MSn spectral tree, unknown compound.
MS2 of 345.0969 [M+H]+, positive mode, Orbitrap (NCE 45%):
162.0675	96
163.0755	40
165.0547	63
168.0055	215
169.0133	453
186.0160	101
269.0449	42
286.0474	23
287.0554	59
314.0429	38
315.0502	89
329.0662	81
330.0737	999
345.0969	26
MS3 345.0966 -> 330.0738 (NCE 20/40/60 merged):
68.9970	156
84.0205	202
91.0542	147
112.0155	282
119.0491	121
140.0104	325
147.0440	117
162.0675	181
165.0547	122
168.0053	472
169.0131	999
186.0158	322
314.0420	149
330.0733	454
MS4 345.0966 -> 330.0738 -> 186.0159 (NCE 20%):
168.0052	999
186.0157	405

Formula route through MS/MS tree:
C18H17O7+ -(CH3)-> C17H14O7+
1. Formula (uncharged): C18H16O7
2. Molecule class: Flavonoids / O-methylated flavonoids
3. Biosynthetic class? Shikimates and Phenylpropanoids > Flavonoids
4. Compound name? Eupatilin
5. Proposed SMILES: COc1ccc(-c2cc(=O)c3c(O)c(OC)c(O)cc3o2)cc1OC
